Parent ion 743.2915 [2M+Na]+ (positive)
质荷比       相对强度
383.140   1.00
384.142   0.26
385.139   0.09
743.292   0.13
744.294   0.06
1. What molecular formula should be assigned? C19H24N2O3S
2. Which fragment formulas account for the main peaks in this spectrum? 383.140 C19H24N2NaO3S+
3. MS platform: Bruker timsTOF Pro 2
4. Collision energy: 20 eV
5. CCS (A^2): 268.3
